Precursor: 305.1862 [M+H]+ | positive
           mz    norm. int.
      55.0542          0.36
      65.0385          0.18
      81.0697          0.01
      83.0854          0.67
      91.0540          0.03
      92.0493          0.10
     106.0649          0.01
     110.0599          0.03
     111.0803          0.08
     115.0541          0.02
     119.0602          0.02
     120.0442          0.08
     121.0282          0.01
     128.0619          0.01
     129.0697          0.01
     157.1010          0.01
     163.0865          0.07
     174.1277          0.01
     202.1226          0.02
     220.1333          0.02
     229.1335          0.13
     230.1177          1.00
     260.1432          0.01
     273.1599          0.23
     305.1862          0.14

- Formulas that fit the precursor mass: C17H24N2O3 (+0.8 ppm), C10H24N8OS (-1.5 ppm), C14H25FN2O4 (-3.0 ppm), C11H25N6O2P (+4.2 ppm); 7 CHNOPSFCl formulas within 5 ppm
- What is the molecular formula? C17H24N2O3
- Which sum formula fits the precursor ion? C17H25N2O3+
- Which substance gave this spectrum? 3-[(cyclohexylcarbonyl)amino]-N-(2-methoxyethyl)benzamide
- Assigned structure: COCCNC(=O)c1cccc(NC(=O)C2CCCCC2)c1
- Which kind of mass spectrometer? Orbitrap ID-X, MSn scans merged into one pseudo-MS2
- Collision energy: stepped or merged NCE 20/30/40/60
